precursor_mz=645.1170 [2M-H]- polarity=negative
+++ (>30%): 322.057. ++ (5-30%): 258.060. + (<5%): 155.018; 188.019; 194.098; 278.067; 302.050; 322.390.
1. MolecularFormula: C15H14FNO4S
2. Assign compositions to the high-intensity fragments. 155.018 C7H7O2S-
3. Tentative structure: Cc1cccc(F)c1S(=O)(=O)NCc1cccc(C(=O)O)c1
4. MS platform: Bruker timsTOF Pro 2
5. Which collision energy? 40 eV
6. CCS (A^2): 230.2
